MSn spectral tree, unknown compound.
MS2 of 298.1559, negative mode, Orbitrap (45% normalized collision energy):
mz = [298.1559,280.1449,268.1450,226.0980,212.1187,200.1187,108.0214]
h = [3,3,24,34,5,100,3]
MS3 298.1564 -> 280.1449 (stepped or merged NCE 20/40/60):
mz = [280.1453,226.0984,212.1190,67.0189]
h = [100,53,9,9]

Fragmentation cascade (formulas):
C17H20N3O2- -(H2O)-> C17H18N3O-
- The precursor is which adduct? [M-H]-
- Write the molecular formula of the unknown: C17H21N3O2
- Predicted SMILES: N(C(=O)C1CCOC1)c1cc(-c2cc(C)c(C)cc2C)[nH]n1
